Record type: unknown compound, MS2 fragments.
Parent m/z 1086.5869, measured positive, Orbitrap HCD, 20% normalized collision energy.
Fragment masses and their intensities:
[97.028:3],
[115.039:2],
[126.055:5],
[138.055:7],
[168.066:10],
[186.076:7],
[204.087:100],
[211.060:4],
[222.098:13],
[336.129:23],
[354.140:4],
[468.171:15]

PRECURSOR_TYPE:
[M+H]+
Which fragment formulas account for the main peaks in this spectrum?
468.171 C18H30NO13+; 204.087 C8H14NO5+
Q: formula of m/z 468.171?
C18H30NO13+
The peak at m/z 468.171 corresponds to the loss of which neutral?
C36H58O8
Top-ranked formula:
C54H87NO21
Compound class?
Lipids and lipid-like molecules > Prenol lipids > Terpene glycosides
Give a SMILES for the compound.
CC(=O)NC1C(OC2CCC3(C)C(CCC4(C)C3CC=C3C5CC(C)(C)CCC5(C(=O)OC5OC(CO)C(O)C(O)C5O)CCC34C)C2(C)C)OC(COC2OCC(O)C(O)C2OC2OCC(O)C(O)C2O)C(O)C1O
